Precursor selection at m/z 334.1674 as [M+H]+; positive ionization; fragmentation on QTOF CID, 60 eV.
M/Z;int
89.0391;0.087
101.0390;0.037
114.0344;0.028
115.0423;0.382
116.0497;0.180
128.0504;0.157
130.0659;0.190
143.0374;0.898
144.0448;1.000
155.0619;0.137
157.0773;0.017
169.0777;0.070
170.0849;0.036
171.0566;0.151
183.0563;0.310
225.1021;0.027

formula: C19H19N5O
rdbe: 13
smiles: C1CCC(Cn2cccn2)N1C(=O)c1cc2ccccc2n1CC#N
